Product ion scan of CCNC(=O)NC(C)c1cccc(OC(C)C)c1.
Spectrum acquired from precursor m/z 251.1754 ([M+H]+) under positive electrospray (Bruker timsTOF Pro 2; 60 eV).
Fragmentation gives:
- 77.039   100 C6H5+
- 91.055   46 C7H7+
- 93.071   9 C7H9+
- 102.047   4 C8H6+
- 103.055   58 C8H7+
- 121.066   9 C8H9O+
CCS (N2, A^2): 163.3
